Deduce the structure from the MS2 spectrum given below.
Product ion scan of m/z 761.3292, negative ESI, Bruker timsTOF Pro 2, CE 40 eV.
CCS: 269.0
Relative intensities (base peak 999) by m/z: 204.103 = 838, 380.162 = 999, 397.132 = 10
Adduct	[2M-H]-
Formula	C21H23N3O4
Groups	carboxylic acid; amide; urea; benzene ring; piperidine
Smiles	NC(=O)c1ccc(CNC(=O)N2CCC(c3ccccc3C(=O)O)CC2)cc1
Name	2-(1-{[(4-carbamoylphenyl)methyl]carbamoyl}piperidin-4-yl)benzoic acid
